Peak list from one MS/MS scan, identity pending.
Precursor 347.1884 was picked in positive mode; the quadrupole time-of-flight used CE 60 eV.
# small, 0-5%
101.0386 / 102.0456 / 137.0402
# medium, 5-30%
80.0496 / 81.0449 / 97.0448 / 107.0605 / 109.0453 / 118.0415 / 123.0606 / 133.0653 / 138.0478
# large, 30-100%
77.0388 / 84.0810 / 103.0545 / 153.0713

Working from [M+H]+: M = 347.1884 - 1.0073 = 346.1811 Da.
Formula: C18H23FN4O2, +1.8 ppm, RDBE 9 (one of 46 candidates at 10 ppm).
Consistent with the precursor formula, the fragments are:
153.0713 C9H10FO+, loss of C9H14N4O
103.0545 C8H7+, loss of C10H17FN4O2
84.0810 C5H10N+, loss of C13H14FN3O2; tetrahydropyridinium (piperidine type)
81.0449 C4H5N2+, loss of C14H19FN2O2
77.0388 C6H5+, loss of C12H19FN4O2; phenyl
We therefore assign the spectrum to COc1cccc(F)c1C(C)NC(=O)N1CCCCC1c1cn[nH]c1, a compound of formula C18H23FN4O2.
